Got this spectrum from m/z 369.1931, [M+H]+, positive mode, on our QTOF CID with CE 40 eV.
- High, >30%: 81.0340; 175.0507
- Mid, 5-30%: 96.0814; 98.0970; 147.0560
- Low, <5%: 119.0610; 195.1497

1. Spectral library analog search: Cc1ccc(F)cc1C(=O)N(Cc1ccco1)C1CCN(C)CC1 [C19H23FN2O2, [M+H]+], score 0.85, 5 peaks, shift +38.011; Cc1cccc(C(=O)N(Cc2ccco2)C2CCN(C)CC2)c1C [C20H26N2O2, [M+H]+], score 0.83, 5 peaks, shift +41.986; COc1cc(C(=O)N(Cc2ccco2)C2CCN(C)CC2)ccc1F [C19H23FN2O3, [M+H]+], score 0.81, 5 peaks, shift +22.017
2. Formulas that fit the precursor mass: C15H27F3N4OS (+0.2 ppm), C20H24N4O3 (+2.7 ppm), C10H22F2N10O3 (+3.8 ppm), C25H24N2O (-8.3 ppm), C20H29FO3S (+10.0 ppm); 58 CHNOPSFCl formulas within 10 ppm
3. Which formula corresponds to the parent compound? C20H24N4O3
4. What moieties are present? amide; tertiary amine; benzene ring; piperidine; furan; imidazole
5. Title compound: N-[(furan-2-yl)methyl]-3-methyl-N-(1-methylpiperidin-4-yl)-2-oxo-2,3-dihydro-1H-1,3-benzodiazole-5-carboxamide
6. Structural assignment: CN1CCC(N(Cc2ccco2)C(=O)c2ccc3[nH]c(=O)n(C)c3c2)CC1
